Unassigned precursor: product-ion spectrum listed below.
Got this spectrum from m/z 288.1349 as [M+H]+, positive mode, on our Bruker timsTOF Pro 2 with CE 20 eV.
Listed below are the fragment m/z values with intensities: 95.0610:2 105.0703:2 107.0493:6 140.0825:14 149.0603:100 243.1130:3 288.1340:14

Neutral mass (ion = [M+H]+): 288.1349 - 1.0073 = 287.1276 Da.
10 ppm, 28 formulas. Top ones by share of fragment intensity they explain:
C8H17N9OS -0.2 ppm, 100%
C12H18FN3O4 -1.8 ppm, 100%
C15H17N3O3 +2.2 ppm, 100%
C13H22NO4P -3.6 ppm, 100%
C10H18ClN7O +5.2 ppm, 100%
Fragment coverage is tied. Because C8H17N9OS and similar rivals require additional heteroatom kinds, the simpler C15H17N3O3 is chosen (+2.2 ppm; RDBE 9).
Top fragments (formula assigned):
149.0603 C9H9O2+, loss of C6H9N3O
140.0825 C6H10N3O+, loss of C9H8O2
107.0493 C7H7O+, loss of C8H11N3O2
Substructures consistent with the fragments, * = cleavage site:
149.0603 *Cc1ccc(CC(=O)O)cc1
140.0825 *NC(=O)C(C)n1cccn1
This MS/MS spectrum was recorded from CC(C(=O)NCc1ccc(CC(=O)O)cc1)n1cccn1, which has the formula C15H17N3O3.
